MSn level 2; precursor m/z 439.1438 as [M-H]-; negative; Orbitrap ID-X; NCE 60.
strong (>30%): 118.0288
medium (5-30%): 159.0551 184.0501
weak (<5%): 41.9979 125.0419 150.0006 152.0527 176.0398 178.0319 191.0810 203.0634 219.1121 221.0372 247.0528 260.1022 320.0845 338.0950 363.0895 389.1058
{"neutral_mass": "440.1518", "precursor_ion": "C22H23N4O4S-", "formula": "C22H24N4O4S", "rdbe": "13", "groups": "amide; phenol; methoxy; benzene ring; thiophene; pyrazole", "smiles": "COCCNC(=O)c1c(NC(=O)c2cc(-c3ccccc3O)n[nH]2)sc2c1CCCC2"}
